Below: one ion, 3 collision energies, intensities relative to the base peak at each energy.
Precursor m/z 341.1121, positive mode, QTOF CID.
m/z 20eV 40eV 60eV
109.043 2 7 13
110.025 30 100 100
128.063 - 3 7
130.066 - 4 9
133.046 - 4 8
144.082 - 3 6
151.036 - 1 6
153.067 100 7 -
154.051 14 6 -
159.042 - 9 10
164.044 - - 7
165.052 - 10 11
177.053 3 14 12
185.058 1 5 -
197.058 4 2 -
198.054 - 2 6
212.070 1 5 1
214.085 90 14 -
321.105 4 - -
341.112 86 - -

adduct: [M+H]+
fragments: 214.085 C11H11F3N+, 177.053 C8H8F3O+, 154.051 C7H8NO3+
formula: C16H15F3N2O3
smiles: Cc1ocnc1C(=O)N1CCOC(c2ccc(C(F)(F)F)cc2)C1
